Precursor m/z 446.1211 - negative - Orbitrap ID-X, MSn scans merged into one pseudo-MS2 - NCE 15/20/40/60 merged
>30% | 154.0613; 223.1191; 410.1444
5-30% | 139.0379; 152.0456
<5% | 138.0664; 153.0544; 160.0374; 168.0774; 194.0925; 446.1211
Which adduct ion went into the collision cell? [M+Cl]-
Anyone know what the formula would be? C18H20F3N5O3
Fragment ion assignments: 410.1444 C18H19F3N5O3-, 223.1191 C10H15N4O2-, 160.0374 C7H5F3N-
Canonical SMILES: N(C(=O)N1CCN(c2cc(OC)nc(OC)n2)CC1)c1cccc(C(F)(F)F)c1
